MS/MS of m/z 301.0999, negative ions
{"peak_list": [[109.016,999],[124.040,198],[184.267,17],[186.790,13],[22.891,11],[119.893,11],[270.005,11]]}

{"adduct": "[M-H]-", "neutral_mass": "302.1067", "candidate_formulas": "C16H15FN2O3 (+1.7 ppm), C10H17F3N2O5 (-5.9 ppm), C11H15F5N2O2 (+6.0 ppm); 51 CHNOPSFCl formulas within 10 ppm", "formula": "C16H15FN2O3", "fragments": "124.040 C6H6NO2-; 109.016 C5H3NO2-", "smiles": "COc1cc(=O)[nH]cc1C(=O)NC1CC1c1cccc(F)c1", "name": "N-[(1R,2S)-2-(3-fluorophenyl)cyclopropyl]-4-methoxy-6-oxo-1,6-dihydropyridine-3-carboxamide", "instrument": "Bruker timsTOF Pro 2", "collision_energy": "40 eV", "ccs": "197.2"}
